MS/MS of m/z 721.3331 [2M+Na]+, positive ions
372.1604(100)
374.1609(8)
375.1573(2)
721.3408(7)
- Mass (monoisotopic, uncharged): 349.1712
- Give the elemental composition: C19H27NO3S
- Instrument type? Bruker timsTOF Pro 2
- Energy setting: 20 eV
- CCS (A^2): 283.9
